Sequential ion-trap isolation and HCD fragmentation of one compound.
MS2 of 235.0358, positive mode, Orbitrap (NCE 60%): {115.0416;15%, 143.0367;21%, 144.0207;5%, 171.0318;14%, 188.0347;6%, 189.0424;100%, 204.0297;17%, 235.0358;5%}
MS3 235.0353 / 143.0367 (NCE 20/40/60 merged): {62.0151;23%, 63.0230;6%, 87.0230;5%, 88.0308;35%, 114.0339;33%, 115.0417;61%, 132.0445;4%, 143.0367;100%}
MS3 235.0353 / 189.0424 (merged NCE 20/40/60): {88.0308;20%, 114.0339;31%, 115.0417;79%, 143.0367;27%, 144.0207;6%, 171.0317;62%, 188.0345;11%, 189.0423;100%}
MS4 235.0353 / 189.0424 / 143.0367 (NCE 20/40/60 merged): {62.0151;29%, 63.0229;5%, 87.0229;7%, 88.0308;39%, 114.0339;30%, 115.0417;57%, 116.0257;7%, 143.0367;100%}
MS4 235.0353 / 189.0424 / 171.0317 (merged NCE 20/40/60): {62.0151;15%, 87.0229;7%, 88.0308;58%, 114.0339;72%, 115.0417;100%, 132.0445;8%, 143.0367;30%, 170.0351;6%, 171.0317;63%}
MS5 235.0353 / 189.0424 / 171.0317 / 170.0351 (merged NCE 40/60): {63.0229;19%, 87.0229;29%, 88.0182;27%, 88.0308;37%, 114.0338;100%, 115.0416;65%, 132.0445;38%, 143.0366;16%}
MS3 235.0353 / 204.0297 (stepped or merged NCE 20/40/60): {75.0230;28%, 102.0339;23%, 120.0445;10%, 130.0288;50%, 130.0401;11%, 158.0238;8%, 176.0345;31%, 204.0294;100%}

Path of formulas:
C10H7N2O5+, minus CH2NO4 gives C9H5NO+
C10H7N2O5+, minus NO2 gives C10H7NO3+, minus CH2O2 gives C9H5NO+
C10H7N2O5+, minus NO2 gives C10H7NO3+, minus H2O gives C10H5NO2+
C10H7N2O5+, minus HNO gives C10H6NO4+
1. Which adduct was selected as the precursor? [M+H]+
2. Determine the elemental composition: C10H6N2O5
3. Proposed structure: O=C(O)c1c[nH]c2c([N+](=O)[O-])cccc2c1=O
